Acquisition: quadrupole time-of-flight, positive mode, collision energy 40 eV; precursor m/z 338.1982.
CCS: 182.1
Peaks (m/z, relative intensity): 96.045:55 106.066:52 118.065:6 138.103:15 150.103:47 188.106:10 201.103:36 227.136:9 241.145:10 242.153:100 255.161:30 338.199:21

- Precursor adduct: [M+H]+
- Neutral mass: 337.1903
- What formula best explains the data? C19H23N5O
- Key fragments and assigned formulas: 255.161 C15H19N4+; 241.145 C14H17N4+; 201.103 C12H13N2O+; 150.103 C8H12N3+; 138.103 C7H12N3+; 118.065 C8H8N+; 106.066 C7H8N+; 96.045 C5H6NO+
- Structure, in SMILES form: Cc1cc(CNc2ccc(Cc3nnc4n3CCCCC4)cc2)on1
